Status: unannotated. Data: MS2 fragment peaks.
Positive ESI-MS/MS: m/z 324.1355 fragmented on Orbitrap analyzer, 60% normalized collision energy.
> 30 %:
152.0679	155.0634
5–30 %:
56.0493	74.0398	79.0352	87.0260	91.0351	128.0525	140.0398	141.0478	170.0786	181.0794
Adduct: [M+H]+
Formula: C13H20F3N3OS
Groups: alcohol, tertiary amine, piperazine, thiazole, trifluoromethyl
Smiles: CCc1cnc(N2CCN(CC(C)(O)C(F)(F)F)CC2)s1
